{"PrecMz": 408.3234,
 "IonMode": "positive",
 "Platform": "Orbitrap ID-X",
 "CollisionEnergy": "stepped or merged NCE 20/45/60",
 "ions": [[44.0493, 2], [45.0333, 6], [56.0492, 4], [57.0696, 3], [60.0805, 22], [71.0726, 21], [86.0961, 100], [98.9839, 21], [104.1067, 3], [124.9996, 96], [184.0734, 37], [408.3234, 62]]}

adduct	[M]+
precursor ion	C21H47NO4P+
fragments	184.0734 C5H15NO4P+; 124.9996 C2H6O4P+; 98.9839 H4O4P+; 86.0961 C5H12N+; 60.0805 C3H10N+
diagnostic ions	184.0734 = phosphocholine head group, 104.1067 = choline, 60.0805 = protonated trimethylamine, 57.0696 = butyl cation
formula	C21H47NO4P+
class	Organonitrogen compounds / Quaternary ammonium salts
np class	Fatty acids / Glycerophospholipids
groups	quaternary ammonium; phosphate; long alkyl chain
name	Miltefosine
smiles	CCCCCCCCCCCCCCCCOP(=O)(O)OCC[N+](C)(C)C
